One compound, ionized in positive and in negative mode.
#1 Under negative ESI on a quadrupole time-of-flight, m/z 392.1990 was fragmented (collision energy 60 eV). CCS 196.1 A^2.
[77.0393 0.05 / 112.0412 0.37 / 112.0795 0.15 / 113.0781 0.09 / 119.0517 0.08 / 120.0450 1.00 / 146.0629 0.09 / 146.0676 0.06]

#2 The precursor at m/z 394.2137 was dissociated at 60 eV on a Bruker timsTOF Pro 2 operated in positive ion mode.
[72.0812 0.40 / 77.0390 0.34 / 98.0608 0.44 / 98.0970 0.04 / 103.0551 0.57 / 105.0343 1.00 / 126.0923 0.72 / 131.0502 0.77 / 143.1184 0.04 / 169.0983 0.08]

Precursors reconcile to 393.2063 from 392.1990 as [M-H]-; 393.2064 from 394.2137 as [M+H]+.
Identify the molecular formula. C23H27N3O3
Major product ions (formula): from the [M-H]- precursor, 146.0629 C9H8NO-; 120.0450 C7H6NO-; 119.0517 C8H7O-; 112.0795 C6H10NO-; 112.0412 C5H6NO2-
What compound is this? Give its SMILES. O=C(CC(NC(=O)c1ccccc1)c1ccccc1)NCCC(=O)N1CCCC1
